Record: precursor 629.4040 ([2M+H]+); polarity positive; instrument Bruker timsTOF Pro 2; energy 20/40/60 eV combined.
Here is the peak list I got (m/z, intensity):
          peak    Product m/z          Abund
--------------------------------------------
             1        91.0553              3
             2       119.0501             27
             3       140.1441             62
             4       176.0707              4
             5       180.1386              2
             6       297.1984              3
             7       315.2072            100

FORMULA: C19H26N2O2
SMILES: N(CC(=O)N1CCC2(CCC(C)C2)C1)C(=O)c1ccccc1C
